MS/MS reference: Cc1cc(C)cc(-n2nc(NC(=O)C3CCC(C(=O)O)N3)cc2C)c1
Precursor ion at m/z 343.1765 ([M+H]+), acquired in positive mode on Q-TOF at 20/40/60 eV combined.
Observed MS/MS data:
intense: [343.1770 / 202.1347]
moderate: [297.1714 / 161.1080 / 145.0895 / 114.0556 / 68.0505]
faint: [158.0973]
